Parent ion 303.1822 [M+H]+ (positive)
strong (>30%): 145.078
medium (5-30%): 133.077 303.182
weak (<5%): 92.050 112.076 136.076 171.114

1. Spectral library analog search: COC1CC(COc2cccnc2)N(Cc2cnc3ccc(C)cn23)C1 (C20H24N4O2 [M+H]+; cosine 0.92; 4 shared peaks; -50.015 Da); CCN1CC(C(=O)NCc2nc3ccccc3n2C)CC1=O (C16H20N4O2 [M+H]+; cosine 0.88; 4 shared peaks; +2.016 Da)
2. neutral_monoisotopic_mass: 302.1743
3. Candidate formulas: C13H23FN4O3 (-1.6 ppm), C16H22N4O2 (+2.1 ppm), C11H23ClN8 (+5.0 ppm); 16 CHNOPSFCl formulas within 10 ppm
4. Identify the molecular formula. C16H22N4O2
5. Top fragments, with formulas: 171.114 C8H15N2O2+, 145.078 C9H9N2+, 133.077 C8H9N2+
6. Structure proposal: Cc1ccc2ncc(CN3CCCC(O)(CC(N)=O)C3)n2c1
7. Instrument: Bruker timsTOF Pro 2
8. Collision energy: stepped 20/40/60 eV
9. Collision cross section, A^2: 167.0
